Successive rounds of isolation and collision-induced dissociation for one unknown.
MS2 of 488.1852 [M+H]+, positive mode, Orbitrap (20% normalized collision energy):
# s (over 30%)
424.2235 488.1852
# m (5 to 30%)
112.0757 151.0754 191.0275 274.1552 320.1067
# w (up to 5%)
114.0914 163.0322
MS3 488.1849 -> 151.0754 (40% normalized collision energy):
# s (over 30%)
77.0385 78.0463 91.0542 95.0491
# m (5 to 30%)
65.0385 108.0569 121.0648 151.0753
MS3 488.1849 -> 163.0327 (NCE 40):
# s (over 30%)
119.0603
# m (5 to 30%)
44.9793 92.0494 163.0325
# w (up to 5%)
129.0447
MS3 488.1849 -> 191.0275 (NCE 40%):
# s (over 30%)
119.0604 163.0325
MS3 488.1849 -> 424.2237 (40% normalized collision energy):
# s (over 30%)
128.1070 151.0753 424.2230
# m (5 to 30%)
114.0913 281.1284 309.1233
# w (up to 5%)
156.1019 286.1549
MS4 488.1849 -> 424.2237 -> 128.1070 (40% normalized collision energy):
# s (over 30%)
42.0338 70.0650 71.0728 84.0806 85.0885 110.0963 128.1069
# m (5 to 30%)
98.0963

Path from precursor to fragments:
C24H30N3O6S+ -(C15H19N3O4S)-> C9H11O2+
C24H30N3O6S+ -(C16H23NO6)-> C8H7N2S+
C24H30N3O6S+ -(C15H23NO5)-> C9H7N2OS+
formula	C24H29N3O6S
smiles	COc1cc(CS(=O)(=O)c2nc3ccccc3n2CC(=O)N2CC(C)OC(C)C2)cc(OC)c1
